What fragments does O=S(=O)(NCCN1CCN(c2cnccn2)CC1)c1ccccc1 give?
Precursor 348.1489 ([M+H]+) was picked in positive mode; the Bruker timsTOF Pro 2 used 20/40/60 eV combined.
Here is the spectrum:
(78.041 3)
(85.077 4) (C4H9N2+)
(95.064 2)
(100.999 3)
(120.056 3) (C6H6N3+)
(122.072 18) (C6H8N3+)
(141.001 7) (C6H5O2S+)
(148.086 14) (C8H10N3+)
(162.090 7)
(184.043 13) (C8H10NO2S+)
(191.129 6) (C10H15N4+)
(348.150 100) (C16H22N5O2S+)
Ion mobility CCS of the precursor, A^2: 182.3
